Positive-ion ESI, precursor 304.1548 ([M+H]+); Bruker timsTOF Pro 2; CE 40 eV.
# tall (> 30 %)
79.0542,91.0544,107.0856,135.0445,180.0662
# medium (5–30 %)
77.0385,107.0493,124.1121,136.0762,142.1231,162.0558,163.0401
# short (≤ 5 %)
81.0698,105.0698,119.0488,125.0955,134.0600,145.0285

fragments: 180.0662 C9H10NO3+, 135.0445 C8H7O2+, 79.0542 C6H7+
formula: C17H21NO4
rdbe: 8
smiles: O=C(Cc1ccc(C(=O)O)cc1)NC1CC2CCC(C1)C2O
